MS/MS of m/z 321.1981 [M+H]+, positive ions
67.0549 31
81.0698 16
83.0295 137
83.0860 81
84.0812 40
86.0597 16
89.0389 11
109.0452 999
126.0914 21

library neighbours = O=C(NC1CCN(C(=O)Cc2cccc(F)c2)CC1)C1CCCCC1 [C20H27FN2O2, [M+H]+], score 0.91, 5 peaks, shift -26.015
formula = C18H25FN2O2
smiles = c1cc(F)ccc1CNC(=O)C1(CC(=O)NC(C)C)CCCC1
instrument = Bruker timsTOF Pro 2
collision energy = 60 eV
ccs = 181.7
